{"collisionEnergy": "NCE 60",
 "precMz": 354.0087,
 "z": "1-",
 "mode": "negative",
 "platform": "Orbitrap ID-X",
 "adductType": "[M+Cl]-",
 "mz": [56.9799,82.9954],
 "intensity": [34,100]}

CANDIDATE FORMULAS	C14H11Cl2N5 (+0.5 ppm), C9H16ClFNO6P (+1.6 ppm), C10H6FN9OS (-2.2 ppm), C12H7ClFN7O (+2.6 ppm), C12H9F4N3OS (-3.0 ppm); 37 CHNOPSFCl formulas within 5 ppm
FORMULA	C14H11Cl2N5
